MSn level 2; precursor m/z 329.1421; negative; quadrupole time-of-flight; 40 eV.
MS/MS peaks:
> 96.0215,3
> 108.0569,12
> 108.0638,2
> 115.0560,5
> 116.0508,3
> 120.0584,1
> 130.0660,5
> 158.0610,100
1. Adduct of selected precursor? [M-H]-
2. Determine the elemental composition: C17H19FN4O2
3. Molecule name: 1-(2-fluorophenyl)-N-{[(2S,3S)-2-(1H-1,2,4-triazol-5-yl)oxolan-3-yl]methyl}cyclopropane-1-carboxamide
4. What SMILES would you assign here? c1(F)ccccc1C1(C(=O)NCC2CCOC2c2ncn[nH]2)CC1
